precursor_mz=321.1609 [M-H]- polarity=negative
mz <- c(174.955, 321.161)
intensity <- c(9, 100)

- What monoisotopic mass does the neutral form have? 322.1681
- Deduce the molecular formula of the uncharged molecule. C20H22N2O2
- RDB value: 11
- Instrument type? Orbitrap ID-X
- Collision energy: NCE 20
